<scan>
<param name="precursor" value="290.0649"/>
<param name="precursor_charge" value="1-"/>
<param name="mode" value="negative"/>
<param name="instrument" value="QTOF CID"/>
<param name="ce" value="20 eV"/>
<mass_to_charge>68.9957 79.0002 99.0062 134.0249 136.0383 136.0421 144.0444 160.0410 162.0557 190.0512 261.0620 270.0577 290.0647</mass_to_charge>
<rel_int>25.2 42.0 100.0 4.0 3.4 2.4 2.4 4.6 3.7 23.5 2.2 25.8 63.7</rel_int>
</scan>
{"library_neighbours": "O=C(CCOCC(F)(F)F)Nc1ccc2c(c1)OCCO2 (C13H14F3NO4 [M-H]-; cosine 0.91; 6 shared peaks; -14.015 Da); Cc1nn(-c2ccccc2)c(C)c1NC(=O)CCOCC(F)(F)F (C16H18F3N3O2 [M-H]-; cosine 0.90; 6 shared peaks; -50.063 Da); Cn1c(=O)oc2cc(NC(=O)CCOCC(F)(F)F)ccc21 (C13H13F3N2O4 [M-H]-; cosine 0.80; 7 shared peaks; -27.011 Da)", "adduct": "[M-H]-", "candidate_formulas": "C12H12F3NO4 (+1.1 ppm), C8H17ClF2N3O2P (+2.3 ppm), C6H13F3N5O3P (+4.7 ppm), C9H13N3O8 (+6.6 ppm); 44 CHNOPSFCl formulas within 10 ppm", "formula": "C12H12F3NO4", "fragments": "270.0577 C12H10F2NO4-; 99.0062 C2H2F3O-; 79.0002 C2HF2O-", "smiles": "O=C(CCOCC(F)(F)F)Nc1ccc2c(c1)OCO2"}
